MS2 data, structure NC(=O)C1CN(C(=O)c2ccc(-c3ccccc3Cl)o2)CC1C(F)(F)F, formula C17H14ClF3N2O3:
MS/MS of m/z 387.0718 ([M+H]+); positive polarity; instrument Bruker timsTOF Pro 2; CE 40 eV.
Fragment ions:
strong (>30%): 149.016 205.006
medium (5-30%): 166.048 [C6H7F3NO+]
CCS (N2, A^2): 181.7
